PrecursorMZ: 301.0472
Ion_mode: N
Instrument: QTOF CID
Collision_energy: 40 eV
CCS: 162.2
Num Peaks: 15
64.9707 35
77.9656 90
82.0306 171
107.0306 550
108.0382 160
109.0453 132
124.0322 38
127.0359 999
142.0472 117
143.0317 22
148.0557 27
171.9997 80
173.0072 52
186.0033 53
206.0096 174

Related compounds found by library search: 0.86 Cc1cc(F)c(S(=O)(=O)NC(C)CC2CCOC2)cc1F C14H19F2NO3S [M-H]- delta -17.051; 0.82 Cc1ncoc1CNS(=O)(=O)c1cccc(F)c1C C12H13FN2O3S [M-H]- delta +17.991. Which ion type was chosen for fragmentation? [M-H]-. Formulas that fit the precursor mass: C7H16ClN4O5P (-0.7 ppm), C12H12F2N2O3S (+2.7 ppm), C9H11ClF4N4O (-4.2 ppm), C8H12F2N2O8 (-5.6 ppm), C7H15FN4O4S2 (+8.6 ppm); 64 CHNOPSFCl formulas within 10 ppm. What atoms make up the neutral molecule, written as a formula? C12H12F2N2O3S. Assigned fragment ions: 206.0096 C7H6F2NO2S-; 127.0359 C7H5F2-; 107.0306 C7H4F-. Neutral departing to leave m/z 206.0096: C5H5NO. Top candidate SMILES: Cc1cc(F)c(S(=O)(=O)NCc2ocnc2C)cc1F.
